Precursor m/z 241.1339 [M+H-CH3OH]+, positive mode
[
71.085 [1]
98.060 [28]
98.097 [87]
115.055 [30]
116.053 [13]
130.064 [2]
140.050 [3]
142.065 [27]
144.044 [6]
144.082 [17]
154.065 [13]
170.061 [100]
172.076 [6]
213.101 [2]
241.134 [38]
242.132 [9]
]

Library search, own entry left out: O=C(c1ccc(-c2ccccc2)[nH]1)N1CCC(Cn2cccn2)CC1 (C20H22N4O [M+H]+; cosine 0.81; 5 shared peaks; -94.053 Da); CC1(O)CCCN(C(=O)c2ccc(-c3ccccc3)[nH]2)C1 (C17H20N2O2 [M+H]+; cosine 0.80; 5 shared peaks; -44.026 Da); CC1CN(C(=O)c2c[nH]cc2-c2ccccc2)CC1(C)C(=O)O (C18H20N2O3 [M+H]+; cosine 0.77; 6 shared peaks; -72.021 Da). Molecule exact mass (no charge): 272.1525. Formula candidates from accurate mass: C8H22ClFN6O (+0.3 ppm), C16H20N2O2 (+1.3 ppm), C15H25ClO2 (-5.4 ppm); 13 CHNOPSFCl formulas within 10 ppm. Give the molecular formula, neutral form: C16H20N2O2. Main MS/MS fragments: 170.061 C11H8NO+; 115.055 C9H7+; 98.060 C5H8NO+. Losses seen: C4H9N (pyrrolidine) to 170.061. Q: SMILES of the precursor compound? COCCn1c(C(=O)N2CCCC2)cc2ccccc21. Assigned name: 1-(2-methoxyethyl)-2-(pyrrolidine-1-carbonyl)-1H-indole. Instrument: Bruker timsTOF Pro 2. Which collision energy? 40 eV. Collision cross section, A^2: 151.0.
